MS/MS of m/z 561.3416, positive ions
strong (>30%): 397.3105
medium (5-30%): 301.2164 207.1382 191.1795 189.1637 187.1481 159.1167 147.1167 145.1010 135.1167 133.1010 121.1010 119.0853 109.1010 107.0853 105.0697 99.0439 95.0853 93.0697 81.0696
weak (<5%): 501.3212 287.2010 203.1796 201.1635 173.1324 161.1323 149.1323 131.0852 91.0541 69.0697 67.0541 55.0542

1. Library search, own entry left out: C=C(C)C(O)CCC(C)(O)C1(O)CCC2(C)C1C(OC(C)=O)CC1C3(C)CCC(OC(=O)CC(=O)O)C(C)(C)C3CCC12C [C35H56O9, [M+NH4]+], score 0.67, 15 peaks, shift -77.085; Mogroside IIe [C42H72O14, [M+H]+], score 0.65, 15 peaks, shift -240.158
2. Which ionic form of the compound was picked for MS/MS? [M+H]+
3. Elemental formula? C32H48O8
4. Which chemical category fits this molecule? Prenol lipids / Triterpenoids
5. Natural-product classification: Terpenoids > Triterpenoids
6. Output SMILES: CC(=O)OC1CC2C3(C)CCC(OC(=O)CC(=O)O)C(C)(C)C3CCC2(C)C2(C)CCC(C3(C)CCC(=O)O3)C12
7. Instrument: Orbitrap ID-X, MSn scans merged into one pseudo-MS2
8. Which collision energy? stepped or merged NCE 15/20/40/60
